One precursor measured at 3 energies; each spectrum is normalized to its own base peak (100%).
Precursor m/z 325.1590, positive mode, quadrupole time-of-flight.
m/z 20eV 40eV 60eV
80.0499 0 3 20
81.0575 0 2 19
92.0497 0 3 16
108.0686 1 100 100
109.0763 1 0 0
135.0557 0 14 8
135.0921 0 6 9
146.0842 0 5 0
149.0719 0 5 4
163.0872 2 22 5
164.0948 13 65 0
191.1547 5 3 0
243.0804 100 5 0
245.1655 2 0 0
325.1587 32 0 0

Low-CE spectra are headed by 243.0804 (C10H15N2O3S+); high-CE spectra are headed by 108.0686 (C6H8N2+).
1. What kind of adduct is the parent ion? [M+H]+
2. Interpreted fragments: 243.0804 C10H15N2O3S+, 164.0948 C9H12N2O+, 163.0872 C9H11N2O+, 135.0557 C7H7N2O+, 108.0686 C6H8N2+, 92.0497 C6H6N+
3. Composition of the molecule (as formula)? C16H24N2O3S
4. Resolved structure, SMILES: Cc1ccn(C(=O)C(C)S(C)(=O)=O)c(=NC2CCCCC2)c1
